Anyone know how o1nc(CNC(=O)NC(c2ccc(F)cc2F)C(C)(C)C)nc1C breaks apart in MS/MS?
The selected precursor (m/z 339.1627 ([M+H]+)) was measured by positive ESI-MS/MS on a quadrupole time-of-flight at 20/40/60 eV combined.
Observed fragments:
|m/z|relative abundance|
|:-:|:-:|
|101.039|99|
|114.067|1000|
|121.046|110|
|127.036|913|
|140.046|31|
|141.052|457|
|157.073|148|
|183.099|157|
CCS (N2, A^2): 177.7
